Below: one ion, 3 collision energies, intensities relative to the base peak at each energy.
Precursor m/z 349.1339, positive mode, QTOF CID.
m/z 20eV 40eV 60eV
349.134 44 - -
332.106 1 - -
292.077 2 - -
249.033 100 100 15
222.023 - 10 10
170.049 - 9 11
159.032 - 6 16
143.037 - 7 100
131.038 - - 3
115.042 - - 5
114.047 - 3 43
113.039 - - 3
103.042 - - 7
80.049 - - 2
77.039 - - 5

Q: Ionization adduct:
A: [M+H]+
Q: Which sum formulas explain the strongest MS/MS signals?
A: 249.033 C11H9N2O3S+, 170.049 C10H6N2O+
Q: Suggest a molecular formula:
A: C16H20N4O3S
Q: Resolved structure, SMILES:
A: CC1CN(C(=O)c2cnn(-c3ccccc3S(C)(=O)=O)c2)CCN1
